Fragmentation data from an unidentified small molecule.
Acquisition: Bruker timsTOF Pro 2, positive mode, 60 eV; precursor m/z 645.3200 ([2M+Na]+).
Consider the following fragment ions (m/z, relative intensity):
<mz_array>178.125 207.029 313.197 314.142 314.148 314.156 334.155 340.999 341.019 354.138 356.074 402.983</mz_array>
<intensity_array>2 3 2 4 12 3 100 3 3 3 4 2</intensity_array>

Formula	C15H22FN3O3
Smiles	O=C(c1c[nH]nc1C1CCOCC1)N1CCCC(F)(CO)C1
